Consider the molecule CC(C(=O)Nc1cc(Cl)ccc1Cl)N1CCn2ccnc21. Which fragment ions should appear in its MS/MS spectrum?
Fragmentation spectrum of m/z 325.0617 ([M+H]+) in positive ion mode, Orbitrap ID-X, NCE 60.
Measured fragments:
major, above 30% of base peak: 110.0713
moderate, 5-30%: 109.0635, 122.0713, 136.0870, 153.0340, 188.0030
minor, below 5%: 69.0447, 83.0603, 108.0556, 146.0601, 152.0264, 159.9716
